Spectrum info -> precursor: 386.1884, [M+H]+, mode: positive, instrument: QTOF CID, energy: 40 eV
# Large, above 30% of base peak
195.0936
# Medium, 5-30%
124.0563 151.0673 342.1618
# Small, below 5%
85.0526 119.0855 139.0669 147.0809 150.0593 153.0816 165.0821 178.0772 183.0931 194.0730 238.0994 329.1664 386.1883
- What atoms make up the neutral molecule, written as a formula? C21H24FN3O3
- Fragmentation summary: 342.1618 C19H21FN3O2+, 195.0936 C10H12FN2O+, 151.0673 C8H8FN2+
- Double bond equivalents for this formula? 11
- What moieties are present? amide, benzene ring, pyridine, morpholine, aryl fluoride
- Any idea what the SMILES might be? Cc1cc2c(cc1C)OC(C(=O)NCc1cnc(N3CCOCC3)c(F)c1)C2
